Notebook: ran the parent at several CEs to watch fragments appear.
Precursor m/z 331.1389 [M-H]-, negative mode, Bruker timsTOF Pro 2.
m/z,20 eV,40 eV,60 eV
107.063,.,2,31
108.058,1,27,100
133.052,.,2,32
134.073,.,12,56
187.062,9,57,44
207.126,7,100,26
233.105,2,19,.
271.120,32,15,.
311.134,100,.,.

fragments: 311.134 C14H17F2N4O2-, 271.120 C14H15N4O2-, 233.105 C11H13N4O2-, 187.062 C9H7N4O-, 134.073 C7H8N3-
formula: C14H19F3N4O2
smiles: Cc1nccc(NC2COCCC2NC(=O)CCC(F)(F)F)n1
